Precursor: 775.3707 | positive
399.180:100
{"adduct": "[2M+Na]+", "neutral_mass": "376.1899", "formula": "C22H24N4O2", "fragments": "399.180 C22H24N4NaO2+", "instrument": "Bruker timsTOF Pro 2", "collision_energy": "40 eV", "ccs": "262.4"}
